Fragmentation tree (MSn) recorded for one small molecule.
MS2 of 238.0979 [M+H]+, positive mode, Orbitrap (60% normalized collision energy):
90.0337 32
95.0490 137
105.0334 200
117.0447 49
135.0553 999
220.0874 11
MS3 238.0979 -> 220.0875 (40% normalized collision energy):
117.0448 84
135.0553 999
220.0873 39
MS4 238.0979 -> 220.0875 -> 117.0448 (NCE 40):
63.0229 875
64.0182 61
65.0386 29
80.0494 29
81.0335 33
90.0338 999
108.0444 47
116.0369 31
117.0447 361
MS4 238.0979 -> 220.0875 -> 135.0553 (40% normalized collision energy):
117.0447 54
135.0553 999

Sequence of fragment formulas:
C14H12N3O+ -(H2O)-> C14H10N3+ -(C7H5N)-> C7H5N2+
1. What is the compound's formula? C14H11N3O
2. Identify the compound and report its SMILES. O=C(Nc1cc2cc[nH]c2cn1)c1ccccc1
3. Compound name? OAC1
